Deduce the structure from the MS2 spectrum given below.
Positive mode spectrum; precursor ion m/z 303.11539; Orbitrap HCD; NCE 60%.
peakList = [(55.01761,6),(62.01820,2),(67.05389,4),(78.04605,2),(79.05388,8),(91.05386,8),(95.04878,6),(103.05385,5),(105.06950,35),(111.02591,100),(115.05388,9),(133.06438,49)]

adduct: [M+H]+
formula: C16H18N2O2S
smiles: Cc1ccc(CNC(=O)NC2c3ccccc3CC2O)s1
